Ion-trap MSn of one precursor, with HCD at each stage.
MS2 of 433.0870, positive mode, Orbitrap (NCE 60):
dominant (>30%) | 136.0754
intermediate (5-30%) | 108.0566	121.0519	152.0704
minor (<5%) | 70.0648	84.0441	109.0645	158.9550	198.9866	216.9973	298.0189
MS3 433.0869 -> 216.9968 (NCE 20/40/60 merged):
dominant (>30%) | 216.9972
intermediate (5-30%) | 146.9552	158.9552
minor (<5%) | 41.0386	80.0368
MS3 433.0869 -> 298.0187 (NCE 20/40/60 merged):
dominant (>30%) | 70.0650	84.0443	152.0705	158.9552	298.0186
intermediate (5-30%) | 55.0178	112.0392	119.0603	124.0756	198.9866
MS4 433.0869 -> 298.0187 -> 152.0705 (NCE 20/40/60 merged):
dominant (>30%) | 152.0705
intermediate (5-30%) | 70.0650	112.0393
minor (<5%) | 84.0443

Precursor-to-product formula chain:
C19H22BrN4O3+ -(C8H9NO)-> C11H13BrN3O2+ -(C3H3BrN2)-> C8H10NO2+
1. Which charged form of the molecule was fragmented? [M+H]+
2. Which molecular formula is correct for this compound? C19H21BrN4O3
3. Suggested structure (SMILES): C1C(Cn2cc(Br)cn2)CN1C(=O)C1CC(=O)N(c2ccc(OC)cc2)C1
